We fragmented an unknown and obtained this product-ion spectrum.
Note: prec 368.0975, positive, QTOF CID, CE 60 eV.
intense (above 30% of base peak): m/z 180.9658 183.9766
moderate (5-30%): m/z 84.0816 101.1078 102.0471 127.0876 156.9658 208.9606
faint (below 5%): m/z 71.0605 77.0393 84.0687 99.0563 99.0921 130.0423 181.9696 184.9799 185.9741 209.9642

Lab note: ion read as [M+H]+, so M = 368.0975 - 1.0073 = 367.0902 Da.
Elemental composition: C16H22BrN3O2, +1.9 ppm, RDBE 7.
MS2 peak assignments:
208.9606 C9H6BrO+, loss of C7H17N3O
183.9766 C7H7BrN+, loss of C9H16N2O2
180.9658 C8H6Br+, loss of C8H17N3O2
156.9658 C6H6Br+, loss of C10H17N3O2
84.0816 C5H10N+, loss of C11H13BrN2O2
Fragment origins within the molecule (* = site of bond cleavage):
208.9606 *C(=O)CC(*)c1ccc(Br)cc1
183.9766 *NC(*)c1ccc(Br)cc1
180.9658 *CC(*)c1ccc(Br)cc1
156.9658 *c1ccc(Br)cc1
The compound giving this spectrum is N-[1-(4-bromophenyl)-3-(2-methylpiperazin-1-yl)-3-oxopropyl]acetamide, C16H22BrN3O2, SMILES CC(=O)NC(CC(=O)N1CCNCC1C)c1ccc(Br)cc1.
Isomeric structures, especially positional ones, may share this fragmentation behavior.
